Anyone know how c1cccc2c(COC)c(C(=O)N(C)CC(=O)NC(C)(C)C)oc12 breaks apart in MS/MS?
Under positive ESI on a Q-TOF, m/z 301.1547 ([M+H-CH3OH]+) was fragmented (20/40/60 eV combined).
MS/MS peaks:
- DOMINANT [>30%]: 159.045 / 174.056 / 245.093 / 301.155
- INTERMEDIATE [5-30%]: 77.039 / 91.055 / 102.047 / 103.055 / 131.050 / 146.061 / 200.071 / 214.050 / 228.066
Collision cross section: 171.7
